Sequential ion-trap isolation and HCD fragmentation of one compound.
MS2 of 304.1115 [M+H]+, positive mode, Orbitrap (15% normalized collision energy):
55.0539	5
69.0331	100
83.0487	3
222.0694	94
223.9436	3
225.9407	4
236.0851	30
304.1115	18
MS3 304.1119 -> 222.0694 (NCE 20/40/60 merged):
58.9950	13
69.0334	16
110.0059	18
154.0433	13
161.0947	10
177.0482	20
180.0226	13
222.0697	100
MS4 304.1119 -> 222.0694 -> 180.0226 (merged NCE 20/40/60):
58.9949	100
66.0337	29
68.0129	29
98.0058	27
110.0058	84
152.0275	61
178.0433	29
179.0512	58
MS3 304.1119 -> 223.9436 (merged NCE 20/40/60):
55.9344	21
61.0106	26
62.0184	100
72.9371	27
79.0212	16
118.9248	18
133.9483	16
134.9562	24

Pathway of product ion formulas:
C15H18N3O2S+ -(C5H6O)-> C10H12N3OS+ -(C3H6)-> C7H6N3OS+
Proposed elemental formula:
C15H17N3O2S
Write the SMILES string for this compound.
n1nc(-c2cc(NC(=O)C3CCC3)c(C)s2)oc1C1CC1
Compound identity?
N-[5-(5-CYCLOPROPYL-1,3,4-OXADIAZOL-2-YL)-2-METHYLTHIOPHEN-3-YL]CYCLOBUTANECARBOXAMIDE
